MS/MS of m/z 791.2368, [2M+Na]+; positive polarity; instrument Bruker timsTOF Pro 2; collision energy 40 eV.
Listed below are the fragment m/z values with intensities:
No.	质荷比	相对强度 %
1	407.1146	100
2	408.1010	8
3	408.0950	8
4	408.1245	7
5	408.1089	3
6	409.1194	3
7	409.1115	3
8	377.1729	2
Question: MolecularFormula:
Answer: C19H20N4O3S
Question: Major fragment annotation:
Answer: 407.1146 C19H20N4NaO3S+
